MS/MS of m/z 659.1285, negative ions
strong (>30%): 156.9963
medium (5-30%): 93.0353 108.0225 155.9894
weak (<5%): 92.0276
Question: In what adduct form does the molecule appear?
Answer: [2M-H]-
Question: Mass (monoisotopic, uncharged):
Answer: 330.0674
Question: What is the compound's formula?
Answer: C16H14N2O4S
Question: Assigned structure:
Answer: O=S(=O)(Cc1nnc(Cc2ccccc2)o1)c1ccc(O)cc1
Question: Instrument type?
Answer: Bruker timsTOF Pro 2
Question: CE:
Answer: 60 eV
Question: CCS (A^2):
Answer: 240.3
